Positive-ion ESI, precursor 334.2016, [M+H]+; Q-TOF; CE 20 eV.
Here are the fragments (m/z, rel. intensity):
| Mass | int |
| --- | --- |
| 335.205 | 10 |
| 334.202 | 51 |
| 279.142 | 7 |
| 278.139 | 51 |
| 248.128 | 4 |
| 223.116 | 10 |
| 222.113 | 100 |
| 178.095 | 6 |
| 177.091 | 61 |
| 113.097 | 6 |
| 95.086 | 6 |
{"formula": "C19H27NO4", "smiles": "CC1(C)CC(NC(=O)C(C)(C)c2ccc3c(c2)OCCO3)CCO1"}
